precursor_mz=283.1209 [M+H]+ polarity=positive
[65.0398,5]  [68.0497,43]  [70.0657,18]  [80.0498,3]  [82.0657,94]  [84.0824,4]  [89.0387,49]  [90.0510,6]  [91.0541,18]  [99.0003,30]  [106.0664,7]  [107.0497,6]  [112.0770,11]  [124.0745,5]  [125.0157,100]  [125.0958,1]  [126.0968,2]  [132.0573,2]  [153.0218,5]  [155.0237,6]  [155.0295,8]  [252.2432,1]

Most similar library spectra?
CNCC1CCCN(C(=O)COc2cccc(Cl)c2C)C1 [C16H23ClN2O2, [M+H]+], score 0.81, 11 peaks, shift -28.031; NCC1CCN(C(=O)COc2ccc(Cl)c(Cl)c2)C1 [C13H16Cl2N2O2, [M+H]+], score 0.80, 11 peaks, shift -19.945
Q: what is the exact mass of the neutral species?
282.1135
Which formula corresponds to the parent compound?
C14H19ClN2O2
Please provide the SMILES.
Cc1cc(OCC(=O)N2CCC(CN)C2)ccc1Cl
Instrument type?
Bruker timsTOF Pro 2
Which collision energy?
60 eV
Collision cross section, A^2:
236.0
